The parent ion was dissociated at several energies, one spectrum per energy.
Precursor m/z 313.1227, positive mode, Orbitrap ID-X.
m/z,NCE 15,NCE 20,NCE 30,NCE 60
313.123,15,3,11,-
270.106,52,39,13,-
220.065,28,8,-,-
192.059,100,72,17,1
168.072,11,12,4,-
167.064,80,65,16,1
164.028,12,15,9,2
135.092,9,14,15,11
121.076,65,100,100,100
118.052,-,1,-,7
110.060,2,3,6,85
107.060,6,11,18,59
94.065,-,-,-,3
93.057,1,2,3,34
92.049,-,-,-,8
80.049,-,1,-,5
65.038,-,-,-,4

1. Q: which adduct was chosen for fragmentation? [M+H]+
2. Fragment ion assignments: 220.065 C9H10N5S+, 168.072 C8H12N2S+, 167.064 C8H11N2S+, 135.092 C8H11N2+, 121.076 C7H9N2+, 107.060 C6H7N2+, 93.057 C6H7N+
3. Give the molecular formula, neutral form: C15H16N6S
4. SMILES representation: c1ccc(-n2nnnc2SCCNCc2ccccn2)cc1
